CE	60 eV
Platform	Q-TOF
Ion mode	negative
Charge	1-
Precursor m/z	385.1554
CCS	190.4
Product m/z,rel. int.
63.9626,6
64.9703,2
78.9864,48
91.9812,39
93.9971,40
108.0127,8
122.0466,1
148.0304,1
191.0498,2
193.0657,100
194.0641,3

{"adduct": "[M-H]-", "neutral_mass": "386.1624", "candidate_formulas": "C16H26N4O5S (+0.7 ppm), C9H23F5N8OS (-2.3 ppm), C17H30ClF2O3P (+9.7 ppm); 104 CHNOPSFCl formulas within 10 ppm", "formula": "C16H26N4O5S", "precursor_ion": "C16H25N4O5S-", "fragments": "108.0127 C2H6NO2S-, 93.9971 CH4NO2S-, 91.9812 CH2NO2S-, 78.9864 CH3O2S-, 63.9626 O2S-", "smiles": "Cc1cnc(OC(C)C)c(NC(=O)N2CCOCC2CNS(C)(=O)=O)c1"}
